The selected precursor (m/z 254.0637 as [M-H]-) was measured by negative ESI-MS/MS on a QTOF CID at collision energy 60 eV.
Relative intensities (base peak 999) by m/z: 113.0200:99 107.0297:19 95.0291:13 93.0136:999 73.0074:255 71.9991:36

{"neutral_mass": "255.0707", "precursor_ion": "C12H10F2NO3-", "fragments": "113.0200 C6H3F2-; 93.0136 C6H2F-; 73.0074 C6H-", "formula": "C12H11F2NO3", "rdbe": "7", "groups": "carboxylic acid; amide; benzene ring; aryl fluoride", "smiles": "O=C(O)CN(C(=O)c1cc(F)ccc1F)C1CC1"}
